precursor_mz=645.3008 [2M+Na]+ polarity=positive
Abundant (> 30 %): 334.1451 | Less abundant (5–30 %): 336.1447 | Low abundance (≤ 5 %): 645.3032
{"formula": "C16H25NO3S", "fragments": "334.1451 C16H25NNaO3S+", "instrument": "Bruker timsTOF Pro 2", "collision_energy": "20/40/60 eV combined", "ccs": "254.2"}
